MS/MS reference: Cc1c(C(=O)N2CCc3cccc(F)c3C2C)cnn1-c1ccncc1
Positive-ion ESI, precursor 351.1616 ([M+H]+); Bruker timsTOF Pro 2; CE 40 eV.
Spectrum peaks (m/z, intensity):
351.162 (57, C20H20FN4O+), 215.093 (10, C11H11N4O+), 188.083 (62, C10H10N3O+), 186.067 (100, C10H8N3O+), 159.080 (58, C11H11O+), 150.072 (23, C9H9FN+), 145.041 (43, C8H5N2O+), 131.062 (10)
Ion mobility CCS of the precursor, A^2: 191.4
